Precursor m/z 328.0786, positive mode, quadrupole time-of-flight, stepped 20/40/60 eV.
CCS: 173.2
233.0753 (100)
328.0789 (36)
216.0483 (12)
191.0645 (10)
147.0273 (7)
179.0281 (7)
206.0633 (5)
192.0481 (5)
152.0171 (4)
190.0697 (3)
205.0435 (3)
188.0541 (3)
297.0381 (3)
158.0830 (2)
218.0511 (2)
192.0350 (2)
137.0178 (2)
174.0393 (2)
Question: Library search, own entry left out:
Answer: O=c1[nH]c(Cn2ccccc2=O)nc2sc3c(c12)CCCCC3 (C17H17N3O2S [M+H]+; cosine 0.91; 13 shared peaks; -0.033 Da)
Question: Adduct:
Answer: [M+H]+
Question: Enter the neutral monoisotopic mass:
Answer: 327.0711
Question: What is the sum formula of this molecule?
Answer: C13H17N3O3S2
Question: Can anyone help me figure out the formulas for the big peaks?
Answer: 233.0753 C12H13N2OS+, 216.0483 C12H10NOS+, 205.0435 C10H9N2OS+, 191.0645 C10H11N2S+, 179.0281 C8H7N2OS+
Question: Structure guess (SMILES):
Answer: CNS(=O)(=O)Cc1nc2sc3c(c2c(=O)[nH]1)CCCCC3
